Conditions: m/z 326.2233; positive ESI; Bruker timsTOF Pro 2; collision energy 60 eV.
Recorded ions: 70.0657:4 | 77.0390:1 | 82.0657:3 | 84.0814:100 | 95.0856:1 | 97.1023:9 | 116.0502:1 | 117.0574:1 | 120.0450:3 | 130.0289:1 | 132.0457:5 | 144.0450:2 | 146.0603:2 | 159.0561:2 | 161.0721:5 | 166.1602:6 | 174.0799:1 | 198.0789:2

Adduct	[M+H]+
Fragments	166.1602 C11H20N+, 161.0721 C9H9N2O+, 97.1023 C7H13+, 84.0814 C5H10N+, 82.0657 C5H8N+, 70.0657 C4H8N+
Formula	C20H27N3O
Rdbe	9
Smiles	Cn1c(CN(CC2CCCCC2)C2CC2)nc2ccccc2c1=O
